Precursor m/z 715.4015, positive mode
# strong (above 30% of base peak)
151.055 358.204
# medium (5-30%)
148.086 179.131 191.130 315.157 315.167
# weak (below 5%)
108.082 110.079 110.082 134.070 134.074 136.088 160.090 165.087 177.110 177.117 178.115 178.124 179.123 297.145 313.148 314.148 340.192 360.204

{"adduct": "[2M+H]+", "formula": "C19H24FN5O", "precursor_ion": "C38H49F2N10O2+", "rdbe": "10", "smiles": "CCc1ccc(F)cc1C(=O)N1CC2(CN(C)CC2c2nnc(C)[nH]2)C1", "instrument": "Bruker timsTOF Pro 2", "collision_energy": "60 eV", "ccs": "260.3"}
